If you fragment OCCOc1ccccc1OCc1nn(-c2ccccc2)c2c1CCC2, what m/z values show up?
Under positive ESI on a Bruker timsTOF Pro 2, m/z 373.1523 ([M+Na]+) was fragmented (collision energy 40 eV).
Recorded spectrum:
peak_list = [(131.011, 100, "C6H4NaO2+"), (176.045, 81), (197.108, 18, "C13H13N2+"), (220.098, 3), (328.117, 4, "C19H17N2NaO2+"), (373.155, 4, "C21H22N2NaO3+")]
CCS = 256.5
